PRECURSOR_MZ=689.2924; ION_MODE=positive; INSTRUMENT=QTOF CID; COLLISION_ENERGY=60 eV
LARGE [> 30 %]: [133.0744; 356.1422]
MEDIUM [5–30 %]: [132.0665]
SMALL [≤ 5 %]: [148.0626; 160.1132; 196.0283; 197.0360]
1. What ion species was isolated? [2M+Na]+
2. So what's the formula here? C17H23N3O2S
3. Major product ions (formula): 160.1132 C11H14N+; 133.0744 C6H10N2Na+
4. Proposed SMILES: CCc1cccc2c1N(S(=O)(=O)c1cn(C(C)C)cn1)CCC2
